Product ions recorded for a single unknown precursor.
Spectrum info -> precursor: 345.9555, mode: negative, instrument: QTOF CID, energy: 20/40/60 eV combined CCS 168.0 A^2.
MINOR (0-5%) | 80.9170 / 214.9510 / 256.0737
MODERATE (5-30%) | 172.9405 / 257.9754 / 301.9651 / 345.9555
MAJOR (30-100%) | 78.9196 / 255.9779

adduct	[M-H]-
formula	C12H11BrFNO3S
smiles	O=C(NC1(C(=O)O)CCSC1)c1cc(F)cc(Br)c1
name	3-(3-bromo-5-fluorobenzamido)thiolane-3-carboxylic acid
